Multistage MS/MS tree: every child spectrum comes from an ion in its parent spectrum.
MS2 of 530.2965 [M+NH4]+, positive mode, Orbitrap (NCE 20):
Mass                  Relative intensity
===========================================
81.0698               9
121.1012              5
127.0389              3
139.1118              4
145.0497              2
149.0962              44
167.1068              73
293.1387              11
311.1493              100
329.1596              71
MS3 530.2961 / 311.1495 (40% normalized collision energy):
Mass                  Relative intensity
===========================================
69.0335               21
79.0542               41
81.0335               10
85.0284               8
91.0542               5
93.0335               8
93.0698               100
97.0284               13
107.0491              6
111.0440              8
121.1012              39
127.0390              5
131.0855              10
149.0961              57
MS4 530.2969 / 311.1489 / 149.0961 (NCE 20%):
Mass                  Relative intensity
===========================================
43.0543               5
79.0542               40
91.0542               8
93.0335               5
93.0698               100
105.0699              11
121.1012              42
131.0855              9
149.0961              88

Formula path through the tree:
C26H44NO10+, minus C10H21NO4 gives C16H23O6+, minus C6H10O5 gives C10H13O+
1. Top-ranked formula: C26H40O10
2. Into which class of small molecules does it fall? Lipids and lipid-like molecules / Saccharolipids
3. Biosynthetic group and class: Terpenoids; Sesquiterpenoids
4. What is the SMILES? CC(C)(O)C1CC=C(C(=O)OCC2OC(OC(=O)C3=CCC(C(C)(C)O)CC3)C(O)C(O)C2O)CC1
5. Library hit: Cuniloside B
